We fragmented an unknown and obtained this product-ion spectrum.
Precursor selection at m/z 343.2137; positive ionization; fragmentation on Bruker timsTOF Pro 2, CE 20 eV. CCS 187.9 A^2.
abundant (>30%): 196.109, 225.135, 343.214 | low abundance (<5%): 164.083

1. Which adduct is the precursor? [M+H]+
2. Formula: C19H26N4O2
3. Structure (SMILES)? COCCn1nc(C)c(NC(=O)N2CC(C)C2c2ccccc2)c1C
